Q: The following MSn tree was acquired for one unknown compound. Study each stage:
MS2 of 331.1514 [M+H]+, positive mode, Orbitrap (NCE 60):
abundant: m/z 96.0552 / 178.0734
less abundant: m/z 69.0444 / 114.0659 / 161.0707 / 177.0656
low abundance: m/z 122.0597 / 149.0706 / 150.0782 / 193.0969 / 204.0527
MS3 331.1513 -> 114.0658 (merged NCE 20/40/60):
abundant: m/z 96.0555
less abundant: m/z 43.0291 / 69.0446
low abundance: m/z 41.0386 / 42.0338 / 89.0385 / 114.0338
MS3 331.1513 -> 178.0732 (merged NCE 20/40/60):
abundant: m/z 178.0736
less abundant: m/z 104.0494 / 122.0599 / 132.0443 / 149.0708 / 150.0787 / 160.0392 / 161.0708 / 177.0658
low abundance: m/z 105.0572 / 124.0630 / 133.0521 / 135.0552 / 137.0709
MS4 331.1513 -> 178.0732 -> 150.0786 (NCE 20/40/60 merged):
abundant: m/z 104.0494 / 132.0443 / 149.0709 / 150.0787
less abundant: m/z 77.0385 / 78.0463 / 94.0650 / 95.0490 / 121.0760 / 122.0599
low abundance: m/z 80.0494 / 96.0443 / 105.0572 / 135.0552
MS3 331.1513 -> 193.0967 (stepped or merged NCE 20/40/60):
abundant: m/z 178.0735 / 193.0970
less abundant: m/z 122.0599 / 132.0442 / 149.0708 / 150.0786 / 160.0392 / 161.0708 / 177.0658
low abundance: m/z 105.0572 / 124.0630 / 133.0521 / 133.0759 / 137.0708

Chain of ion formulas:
C15H19N6O3+ -(C5H6N4O)-> C10H13N2O2+
Question: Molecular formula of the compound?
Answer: C15H18N6O3
Question: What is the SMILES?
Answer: n1(C)ncc(CNC(=O)Nc2cc3c(cc2OC)CCC(=O)N3)n1
